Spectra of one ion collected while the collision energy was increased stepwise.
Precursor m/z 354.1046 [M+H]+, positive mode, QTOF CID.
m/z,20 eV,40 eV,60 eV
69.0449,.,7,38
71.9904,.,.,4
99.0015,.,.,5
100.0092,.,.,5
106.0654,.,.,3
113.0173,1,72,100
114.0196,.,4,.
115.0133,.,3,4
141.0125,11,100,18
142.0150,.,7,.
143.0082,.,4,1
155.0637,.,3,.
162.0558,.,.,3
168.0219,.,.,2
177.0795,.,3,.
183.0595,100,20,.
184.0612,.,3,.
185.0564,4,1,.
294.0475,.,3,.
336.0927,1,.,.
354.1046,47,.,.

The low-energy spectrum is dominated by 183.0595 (C8H11N2OS+), the high-energy spectrum by 113.0173 (C4H5N2S+).
1. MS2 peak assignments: 183.0595 C8H11N2OS+, 141.0125 C5H5N2OS+, 113.0173 C4H5N2S+, 69.0449 C3H5N2+
2. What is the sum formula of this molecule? C16H20ClN3O2S
3. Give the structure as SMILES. COc1cc(Cl)c(C)cc1NC(=O)CSc1nccn1C(C)C
